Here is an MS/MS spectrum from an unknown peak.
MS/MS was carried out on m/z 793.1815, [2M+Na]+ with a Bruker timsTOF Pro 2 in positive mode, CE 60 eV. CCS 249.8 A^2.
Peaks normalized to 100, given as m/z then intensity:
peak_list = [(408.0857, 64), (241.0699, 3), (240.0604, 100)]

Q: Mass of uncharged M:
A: 385.0959
Q: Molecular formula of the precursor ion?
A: C36H36F6N2NaO6S2+
Q: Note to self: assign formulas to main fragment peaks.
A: 240.0604 C10H10F3NNaO+
Q: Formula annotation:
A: C18H18F3NO3S
Q: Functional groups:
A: sulfonamide; benzene ring; trifluoromethyl
Q: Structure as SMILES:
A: O=S1(=O)C(c2ccccc2)CCN1Cc1cccc(OCC(F)(F)F)c1
